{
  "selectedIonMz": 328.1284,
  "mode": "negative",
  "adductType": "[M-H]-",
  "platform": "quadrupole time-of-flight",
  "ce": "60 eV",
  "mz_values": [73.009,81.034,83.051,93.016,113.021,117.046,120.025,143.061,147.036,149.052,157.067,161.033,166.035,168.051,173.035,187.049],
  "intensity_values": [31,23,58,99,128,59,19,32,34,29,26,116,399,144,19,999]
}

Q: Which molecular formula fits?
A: C15H18F3N3O2
Q: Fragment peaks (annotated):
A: 187.049 C8H6F3N2-, 168.051 C8H6F2N2-, 161.033 C6H4F3N2-, 147.036 C8H4FN2-, 117.046 C7H5N2-, 83.051 C5H7O-
Q: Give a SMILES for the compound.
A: O=C(C1CCc2[nH]nc(C(F)(F)F)c2C1)N1CC(O)(C2CC2)C1
